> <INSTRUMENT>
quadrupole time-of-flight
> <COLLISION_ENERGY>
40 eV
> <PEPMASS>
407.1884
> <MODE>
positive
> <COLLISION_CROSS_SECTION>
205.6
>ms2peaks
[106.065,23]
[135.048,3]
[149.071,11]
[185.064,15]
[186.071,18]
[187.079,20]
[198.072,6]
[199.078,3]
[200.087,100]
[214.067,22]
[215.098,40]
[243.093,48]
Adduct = [M+H]+
Formula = C23H23FN4O2
Groups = amide, urea, benzene ring, indole, aryl fluoride
Smiles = NC(=O)NC(CC(=O)N1CC=C(c2c[nH]c3cc(F)ccc23)CC1)c1ccccc1
Name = {3-[4-(6-fluoro-1H-indol-3-yl)-1,2,3,6-tetrahydropyridin-1-yl]-3-oxo-1-phenylpropyl}urea
